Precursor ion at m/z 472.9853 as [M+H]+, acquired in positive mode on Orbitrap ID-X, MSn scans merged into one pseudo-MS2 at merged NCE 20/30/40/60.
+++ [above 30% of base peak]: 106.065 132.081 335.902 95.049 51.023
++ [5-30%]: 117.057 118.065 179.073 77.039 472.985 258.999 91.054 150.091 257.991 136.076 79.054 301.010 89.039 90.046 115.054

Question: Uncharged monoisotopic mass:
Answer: 471.9786
Question: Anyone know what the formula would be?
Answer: C21H18Br2N2O
Question: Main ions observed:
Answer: 335.902 C13H8Br2N+; 132.081 C9H10N+; 118.065 C8H8N+; 117.057 C8H7N+; 106.065 C7H8N+
Question: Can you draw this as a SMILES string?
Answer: OC(CNc1ccccc1)Cn1c2ccc(Br)cc2c2cc(Br)ccc21
Question: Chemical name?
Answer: P7C3
